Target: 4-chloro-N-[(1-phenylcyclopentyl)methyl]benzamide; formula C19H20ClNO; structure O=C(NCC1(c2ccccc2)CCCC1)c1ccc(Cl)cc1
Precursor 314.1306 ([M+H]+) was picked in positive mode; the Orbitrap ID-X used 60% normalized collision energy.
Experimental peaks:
# STRONG (> 30 %)
138.9942, 91.0538
# MEDIUM (5–30 %)
156.0209, 139.0056, 117.0696, 81.0695, 44.0129
# WEAK (≤ 5 %)
129.0099, 113.0149, 79.0538, 67.0539
